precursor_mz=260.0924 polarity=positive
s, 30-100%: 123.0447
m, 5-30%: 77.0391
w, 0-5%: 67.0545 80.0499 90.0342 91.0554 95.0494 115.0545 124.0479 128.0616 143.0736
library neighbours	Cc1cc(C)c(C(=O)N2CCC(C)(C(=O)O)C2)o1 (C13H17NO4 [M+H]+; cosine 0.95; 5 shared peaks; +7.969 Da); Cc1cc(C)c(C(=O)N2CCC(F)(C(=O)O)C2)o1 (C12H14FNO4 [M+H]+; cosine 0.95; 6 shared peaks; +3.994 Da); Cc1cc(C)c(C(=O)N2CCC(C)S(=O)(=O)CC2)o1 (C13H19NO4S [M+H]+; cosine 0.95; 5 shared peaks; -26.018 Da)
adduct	[M+H]+
neutral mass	259.0845
formula	C14H13NO4
rdbe	9
smiles	c1ccc(C(=O)O)cc1NC(=O)c1oc(C)cc1C
instrument	Bruker timsTOF Pro 2
collision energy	60 eV
ccs	161.9
